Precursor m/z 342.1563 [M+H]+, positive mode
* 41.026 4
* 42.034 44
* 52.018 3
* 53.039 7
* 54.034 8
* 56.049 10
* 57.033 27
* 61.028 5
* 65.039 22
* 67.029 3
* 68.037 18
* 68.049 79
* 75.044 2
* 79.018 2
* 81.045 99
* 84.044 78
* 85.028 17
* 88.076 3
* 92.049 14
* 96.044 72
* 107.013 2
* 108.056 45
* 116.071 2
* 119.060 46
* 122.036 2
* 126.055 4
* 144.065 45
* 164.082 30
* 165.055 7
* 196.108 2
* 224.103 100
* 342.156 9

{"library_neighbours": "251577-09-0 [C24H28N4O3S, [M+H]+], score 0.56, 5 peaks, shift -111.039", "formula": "C17H19N5O3", "groups": "ester; amide; methoxy; benzene ring; imidazole; pyrazole", "smiles": "COC(=O)C(C)(Cn1cnc2ccccc21)NC(=O)Cn1cccn1", "instrument": "Orbitrap ID-X, MSn scans merged into one pseudo-MS2", "collision_energy": "stepped or merged NCE 20/30/40/60"}
